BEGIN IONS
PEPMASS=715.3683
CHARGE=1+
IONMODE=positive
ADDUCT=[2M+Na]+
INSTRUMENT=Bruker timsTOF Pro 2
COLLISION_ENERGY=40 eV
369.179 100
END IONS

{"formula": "C19H26N2O4", "fragments": "369.179 C19H26N2NaO4+"}
